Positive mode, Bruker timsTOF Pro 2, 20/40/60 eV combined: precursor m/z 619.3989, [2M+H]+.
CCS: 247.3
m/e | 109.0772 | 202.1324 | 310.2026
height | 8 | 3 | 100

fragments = 310.2026 C18H24N5+; 202.1324 C12H16N3+; 109.0772 C6H9N2+
formula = C18H23N5
smiles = Cc1ccc(C)c(-n2ncc(NC(C)c3cnn(C)c3)c2C)c1
